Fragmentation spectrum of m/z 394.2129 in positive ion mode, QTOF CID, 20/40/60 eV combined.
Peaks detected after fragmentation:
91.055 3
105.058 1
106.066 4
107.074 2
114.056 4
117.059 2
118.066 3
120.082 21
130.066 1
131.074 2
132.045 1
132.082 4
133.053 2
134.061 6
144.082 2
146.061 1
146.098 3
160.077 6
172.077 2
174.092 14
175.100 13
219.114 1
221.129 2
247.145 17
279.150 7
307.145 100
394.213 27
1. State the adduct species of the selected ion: [M+H]+
2. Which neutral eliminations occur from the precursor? C4H9NO (morpholine) to 307.145
3. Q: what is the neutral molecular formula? C23H27N3O3
4. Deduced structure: N(c1cccc(C(=O)N2CCOCC2)c1C)C1CCN(c2ccc(C)cc2)C1=O
